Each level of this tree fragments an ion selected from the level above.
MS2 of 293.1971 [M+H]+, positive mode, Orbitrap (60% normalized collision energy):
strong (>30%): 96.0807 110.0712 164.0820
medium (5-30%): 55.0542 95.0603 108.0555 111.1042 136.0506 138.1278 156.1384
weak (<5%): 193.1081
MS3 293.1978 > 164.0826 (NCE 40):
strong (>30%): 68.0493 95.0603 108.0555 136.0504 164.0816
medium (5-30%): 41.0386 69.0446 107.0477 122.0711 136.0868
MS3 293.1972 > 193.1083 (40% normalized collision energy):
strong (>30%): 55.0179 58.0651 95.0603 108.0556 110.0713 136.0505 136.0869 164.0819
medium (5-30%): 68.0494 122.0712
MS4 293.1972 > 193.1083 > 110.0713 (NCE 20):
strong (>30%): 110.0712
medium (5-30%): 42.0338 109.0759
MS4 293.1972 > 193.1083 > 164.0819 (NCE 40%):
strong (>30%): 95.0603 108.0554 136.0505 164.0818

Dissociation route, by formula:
C15H25N4O2+ -(C7H15NO)-> C8H10N3O+
C15H25N4O2+ -(C6H12O)-> C9H13N4O+ -(C4H5NO)-> C5H8N3+
C15H25N4O2+ -(C6H12O)-> C9H13N4O+ -(CH3N)-> C8H10N3O+
FORMULA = C15H24N4O2
SMILES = Cn1cc(N2CCC(N3CCC(O)C(C)(C)C3)C2=O)cn1
